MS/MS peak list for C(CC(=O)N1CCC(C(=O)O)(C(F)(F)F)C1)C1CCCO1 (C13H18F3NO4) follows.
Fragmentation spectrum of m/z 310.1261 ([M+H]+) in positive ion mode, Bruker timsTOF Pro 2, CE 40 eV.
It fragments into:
- abundant: 81.070 [C6H9+], 85.029 [C4H5O2+], 127.076 [C7H11O2+], 138.053 [C5H7F3N+], 146.042 [C6H6F2NO+], 184.058 [C6H9F3NO2+]
- less abundant: 166.048 [C6H7F3NO+], 210.038 [C7H7F3NO3+]
CCS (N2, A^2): 164.1
